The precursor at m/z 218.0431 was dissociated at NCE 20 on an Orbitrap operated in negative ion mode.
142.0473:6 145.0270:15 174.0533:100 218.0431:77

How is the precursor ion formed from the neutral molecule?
[M-H]-
Write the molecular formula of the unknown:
C9H8F3NO2
Parent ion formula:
C9H7F3NO2-
DBE:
5
SMILES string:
FC(F)(F)c1cccc(NCC(=O)O)c1
